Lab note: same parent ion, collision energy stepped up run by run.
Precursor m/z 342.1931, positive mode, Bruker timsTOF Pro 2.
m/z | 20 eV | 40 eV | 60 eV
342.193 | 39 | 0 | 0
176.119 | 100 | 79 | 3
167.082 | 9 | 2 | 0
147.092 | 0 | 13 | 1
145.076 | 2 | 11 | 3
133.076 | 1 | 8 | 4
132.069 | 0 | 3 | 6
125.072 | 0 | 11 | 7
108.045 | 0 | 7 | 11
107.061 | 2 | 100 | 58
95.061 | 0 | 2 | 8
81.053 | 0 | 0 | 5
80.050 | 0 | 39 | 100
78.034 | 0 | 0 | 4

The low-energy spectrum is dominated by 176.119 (C10H14N3+), the high-energy spectrum by 80.050 (C5H6N+).
- Precursor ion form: [M+H]+
- Deduce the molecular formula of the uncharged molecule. C18H23N5O2
- What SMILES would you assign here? CC(=O)NCc1cc(OC2CCN(Cc3ccnc(N)c3)C2)ccn1
- Known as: N-{[4-({1-[(2-aminopyridin-4-yl)methyl]pyrrolidin-3-yl}oxy)pyridin-2-yl]methyl}acetamide
